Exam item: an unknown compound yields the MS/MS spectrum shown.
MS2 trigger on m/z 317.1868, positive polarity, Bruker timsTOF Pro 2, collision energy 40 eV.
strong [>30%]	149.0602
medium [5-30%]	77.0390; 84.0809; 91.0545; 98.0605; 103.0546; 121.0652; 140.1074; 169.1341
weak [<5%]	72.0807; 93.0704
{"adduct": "[M+H]+", "neutral_mass": "316.1787", "precursor_ion": "C18H25N2O3+", "fragments": "169.1341 C9H17N2O+, 149.0602 C9H9O2+, 140.1074 C8H14NO+", "diagnostic_ions": "91.0545 = benzyl/tropylium, 77.0390 = phenyl", "formula": "C18H24N2O3", "rdbe": "8", "groups": "amide; phenol; benzene ring; pyrrolidine", "smiles": "CCc1cc(C(=O)N2CCC(C(=O)N3CCCC3)C2)ccc1O", "name": "2-ethyl-4-[3-(pyrrolidine-1-carbonyl)pyrrolidine-1-carbonyl]phenol"}
